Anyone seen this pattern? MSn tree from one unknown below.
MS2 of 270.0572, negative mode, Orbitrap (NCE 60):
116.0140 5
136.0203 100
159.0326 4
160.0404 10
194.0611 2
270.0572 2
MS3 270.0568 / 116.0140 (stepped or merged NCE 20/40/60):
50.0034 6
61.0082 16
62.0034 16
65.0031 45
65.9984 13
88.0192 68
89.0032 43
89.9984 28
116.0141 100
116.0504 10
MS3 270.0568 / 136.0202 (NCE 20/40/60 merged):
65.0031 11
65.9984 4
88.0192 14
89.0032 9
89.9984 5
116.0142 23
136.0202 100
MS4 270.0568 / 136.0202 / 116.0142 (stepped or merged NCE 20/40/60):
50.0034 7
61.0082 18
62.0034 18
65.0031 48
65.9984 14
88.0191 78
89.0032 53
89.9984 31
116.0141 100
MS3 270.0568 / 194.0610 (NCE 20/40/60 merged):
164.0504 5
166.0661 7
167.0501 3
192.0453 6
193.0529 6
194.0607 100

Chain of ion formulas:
C15H9FNO3-, minus C8H7FO2 gives C7H2NO-
adduct: [M-H]-
formula: C15H10FNO3
smiles: C=Cc1cc(O)cc2nc(-c3ccc(O)c(F)c3)oc12
name: Prinaberel
